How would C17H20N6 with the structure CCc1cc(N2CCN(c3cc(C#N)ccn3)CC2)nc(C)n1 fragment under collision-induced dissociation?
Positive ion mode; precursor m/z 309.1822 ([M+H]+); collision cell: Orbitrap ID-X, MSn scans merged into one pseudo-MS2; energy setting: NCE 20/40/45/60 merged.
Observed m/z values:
[309.182: 705 [C17H21N6+]; 172.087: 1000 [C10H10N3+]; 164.118: 410 [C9H14N3+]; 156.055: 95 [C9H6N3+]; 137.107: 77; 121.040: 432; 103.029: 167 [C6H3N2+]; 76.018: 111 [C5H2N+]]
